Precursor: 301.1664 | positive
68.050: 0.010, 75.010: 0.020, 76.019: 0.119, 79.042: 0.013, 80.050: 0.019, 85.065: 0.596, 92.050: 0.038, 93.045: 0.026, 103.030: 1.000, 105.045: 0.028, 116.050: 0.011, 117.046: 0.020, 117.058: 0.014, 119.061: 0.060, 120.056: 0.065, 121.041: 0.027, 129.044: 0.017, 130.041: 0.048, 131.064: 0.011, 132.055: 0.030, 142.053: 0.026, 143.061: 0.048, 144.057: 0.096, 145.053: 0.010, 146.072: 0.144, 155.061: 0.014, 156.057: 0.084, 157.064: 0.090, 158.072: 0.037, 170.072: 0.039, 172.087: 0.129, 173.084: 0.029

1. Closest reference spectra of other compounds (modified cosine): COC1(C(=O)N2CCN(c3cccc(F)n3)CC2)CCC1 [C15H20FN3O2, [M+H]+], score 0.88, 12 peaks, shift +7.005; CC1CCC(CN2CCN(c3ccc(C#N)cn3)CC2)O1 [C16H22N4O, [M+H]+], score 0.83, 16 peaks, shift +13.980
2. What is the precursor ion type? [M+H]+
3. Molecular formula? C16H20N4O2
4. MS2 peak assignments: 146.072 C8H8N3+; 103.030 C6H3N2+; 85.065 C5H9O+
5. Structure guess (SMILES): C1CN(c2cccc(C#N)n2)CCN1C(=O)C1(OC)CCC1
6. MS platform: Bruker timsTOF Pro 2
7. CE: 60 eV
8. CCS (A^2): 164.9
